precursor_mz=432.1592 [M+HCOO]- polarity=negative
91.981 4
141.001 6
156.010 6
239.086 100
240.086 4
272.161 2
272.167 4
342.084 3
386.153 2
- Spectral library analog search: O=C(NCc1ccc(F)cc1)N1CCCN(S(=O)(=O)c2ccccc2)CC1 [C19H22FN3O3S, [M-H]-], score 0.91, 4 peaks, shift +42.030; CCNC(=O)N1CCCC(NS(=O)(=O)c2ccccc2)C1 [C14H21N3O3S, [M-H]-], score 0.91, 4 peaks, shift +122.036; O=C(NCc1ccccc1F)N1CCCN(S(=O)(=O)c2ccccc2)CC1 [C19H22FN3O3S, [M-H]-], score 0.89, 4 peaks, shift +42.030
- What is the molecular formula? C20H25N3O3S
- Report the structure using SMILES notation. CC(NC(=O)N1CCCN(S(=O)(=O)c2ccccc2)CC1)c1ccccc1
- Proposed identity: 4-(benzenesulfonyl)-N-(1-phenylethyl)-1,4-diazepane-1-carboxamide
- Which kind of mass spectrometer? Bruker timsTOF Pro 2
- Energy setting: 20/40/60 eV combined
- Collision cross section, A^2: 194.6
